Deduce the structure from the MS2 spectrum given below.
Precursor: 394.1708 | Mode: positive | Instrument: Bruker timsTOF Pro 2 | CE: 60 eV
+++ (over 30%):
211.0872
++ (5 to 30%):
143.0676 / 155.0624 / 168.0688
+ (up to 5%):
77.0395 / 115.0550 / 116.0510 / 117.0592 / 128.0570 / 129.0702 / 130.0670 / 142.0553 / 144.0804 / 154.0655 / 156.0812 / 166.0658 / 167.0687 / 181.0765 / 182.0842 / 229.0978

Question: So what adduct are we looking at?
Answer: [M+H]+
Question: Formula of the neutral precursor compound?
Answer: C21H23N5OS
Question: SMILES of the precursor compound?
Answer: O=C(Nc1nc(CN2CCCC2)cs1)c1cc(C2CC2)nn1-c1ccccc1
